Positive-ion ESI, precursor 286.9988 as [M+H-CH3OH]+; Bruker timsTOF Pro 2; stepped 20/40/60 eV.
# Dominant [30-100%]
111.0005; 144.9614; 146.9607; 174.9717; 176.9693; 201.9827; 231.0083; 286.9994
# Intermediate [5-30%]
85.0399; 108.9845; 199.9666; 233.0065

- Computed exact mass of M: 318.0174
- State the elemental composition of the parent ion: C11H9Cl2N2O3+
- Which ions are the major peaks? 231.0083 C9H9Cl2N2O+; 174.9717 C7H5Cl2O+; 144.9614 C6H3Cl2+; 111.0005 C6H4Cl+; 108.9845 C6H2Cl+; 85.0399 C3H5N2O+
- Annotate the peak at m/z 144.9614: C6H3Cl2+
- To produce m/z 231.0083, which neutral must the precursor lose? C2O2
- Formula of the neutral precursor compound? C12H12Cl2N2O4
- Compute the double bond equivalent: 7
- Predicted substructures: methoxy, benzene ring, aryl chloride
- Propose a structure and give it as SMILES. COCc1nn(CCOc2cc(Cl)cc(Cl)c2)c(=O)o1
- Molecule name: 3-[2-(3,5-dichlorophenoxy)ethyl]-5-(methoxymethyl)-2,3-dihydro-1,3,4-oxadiazol-2-one
